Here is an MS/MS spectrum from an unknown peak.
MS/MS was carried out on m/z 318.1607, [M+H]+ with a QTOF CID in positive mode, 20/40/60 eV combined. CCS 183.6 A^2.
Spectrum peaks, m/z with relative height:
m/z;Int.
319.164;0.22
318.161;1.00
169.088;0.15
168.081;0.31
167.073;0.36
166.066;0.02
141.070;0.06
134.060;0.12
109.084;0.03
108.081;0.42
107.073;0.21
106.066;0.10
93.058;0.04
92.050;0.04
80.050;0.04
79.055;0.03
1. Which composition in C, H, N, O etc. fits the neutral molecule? C20H19N3O
2. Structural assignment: n1ccc(CC(=O)NC(c2ccccc2)c2ccncc2)c(C)c1
